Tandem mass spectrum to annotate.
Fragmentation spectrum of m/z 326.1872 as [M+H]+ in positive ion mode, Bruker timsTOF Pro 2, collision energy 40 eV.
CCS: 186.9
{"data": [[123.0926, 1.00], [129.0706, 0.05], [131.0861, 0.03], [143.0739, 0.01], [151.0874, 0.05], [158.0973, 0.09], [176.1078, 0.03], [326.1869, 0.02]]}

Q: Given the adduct [M+H]+, what is the neutral mass? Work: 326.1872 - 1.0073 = 325.1799 Da.
Only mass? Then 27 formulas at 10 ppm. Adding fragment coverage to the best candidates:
C16H24FN3O3 -0.8 ppm, 100%
C19H23N3O2 +2.8 ppm, 100%
C12H20FN9O +7.5 ppm, 100%
C16H27N3O2S -7.6 ppm, 100%
Tie-break: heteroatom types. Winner C19H23N3O2 (+2.8 ppm, RDBE 10); runner-up C16H24FN3O3 needs more element kinds.
My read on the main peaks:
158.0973 C11H12N+, loss of C8H12N2O2
151.0874 C8H11N2O+, loss of C11H13NO
131.0861 C10H11+, loss of C9H13N3O2
129.0706 C10H9+, loss of C9H15N3O2
123.0926 C7H11N2+, loss of C12H13NO2
The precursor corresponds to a C19H23N3O2 species with structure Cc1nn(C)c(C)c1CC(=O)N1CCC2(C1)OCc1ccccc12.
